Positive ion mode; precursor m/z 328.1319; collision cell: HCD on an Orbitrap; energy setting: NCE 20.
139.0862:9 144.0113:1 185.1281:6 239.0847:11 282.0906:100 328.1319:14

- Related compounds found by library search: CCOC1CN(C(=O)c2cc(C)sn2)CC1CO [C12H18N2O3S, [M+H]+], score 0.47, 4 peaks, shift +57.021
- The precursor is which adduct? [M+H]+
- Which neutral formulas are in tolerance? C15H14FN7O (+0.7 ppm), C14H21N3O4S (-2.0 ppm), C22H17NO2 (-4.0 ppm); 25 CHNOPSFCl formulas within 5 ppm
- Formula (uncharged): C14H21N3O4S
- Exercise: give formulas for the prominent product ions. 282.0906 C12H16N3O3S+, 239.0847 C11H15N2O2S+, 185.1281 C9H17N2O2+, 139.0862 C7H11N2O+
- Groups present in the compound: sulfonamide, carbamate, pyridine, piperidine
- Can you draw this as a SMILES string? CCOC(=O)NCC1CCN(S(=O)(=O)c2cccnc2)CC1
